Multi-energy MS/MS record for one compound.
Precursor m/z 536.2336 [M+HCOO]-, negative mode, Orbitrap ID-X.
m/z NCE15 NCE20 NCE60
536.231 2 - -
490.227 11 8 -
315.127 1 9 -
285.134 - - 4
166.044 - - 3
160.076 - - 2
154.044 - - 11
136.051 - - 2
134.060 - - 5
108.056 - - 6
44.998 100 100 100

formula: C27H33N5O2S
smiles: COc1ccccc1N1CCN(c2cc(SCC(=O)NC(C)CCc3ccccc3)ncn2)CC1
name: 2-({6-[4-(2-METHOXYPHENYL)PIPERAZIN-1-YL]PYRIMIDIN-4-YL}SULFANYL)-N-(4-PHENYLBUTAN-2-YL)ACETAMIDE
